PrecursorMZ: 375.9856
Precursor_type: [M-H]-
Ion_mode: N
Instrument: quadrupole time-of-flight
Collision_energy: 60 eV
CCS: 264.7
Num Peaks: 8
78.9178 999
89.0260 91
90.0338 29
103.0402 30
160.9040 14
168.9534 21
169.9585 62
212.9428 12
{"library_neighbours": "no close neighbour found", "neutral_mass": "376.9933", "formula": "C13H16BrNO5S", "fragments": "78.9178 Br-", "diagnostic_ions": "78.9178 = bromide", "smiles": "O=C(O)c1cc(Br)cc(NS(=O)(=O)CC2CCCCO2)c1"}
